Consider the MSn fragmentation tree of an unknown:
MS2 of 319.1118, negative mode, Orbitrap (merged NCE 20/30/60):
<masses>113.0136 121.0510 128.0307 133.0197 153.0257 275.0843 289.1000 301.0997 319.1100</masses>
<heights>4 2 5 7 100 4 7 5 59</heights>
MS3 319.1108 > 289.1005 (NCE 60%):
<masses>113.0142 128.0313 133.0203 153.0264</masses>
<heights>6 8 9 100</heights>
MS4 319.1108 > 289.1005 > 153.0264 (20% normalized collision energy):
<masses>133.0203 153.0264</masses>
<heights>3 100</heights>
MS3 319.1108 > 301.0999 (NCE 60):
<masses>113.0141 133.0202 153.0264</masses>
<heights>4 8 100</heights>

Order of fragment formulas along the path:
C14H13F2N6O- -(CH2O)-> C13H11F2N6-
C14H13F2N6O- -(H2O)-> C14H11F2N6-
ADDUCT	[M-H]-
FORMULA	C14H14F2N6O
SMILES	Cn1ncc2c(NCCO)nc(Nc3ccc(F)c(F)c3)nc21
NAME	2-((6-((3,4-difluorophenyl)amino)-1-methyl-1H-pyrazolo[3,4-d]pyrimidin-4-yl)amino)ethanol
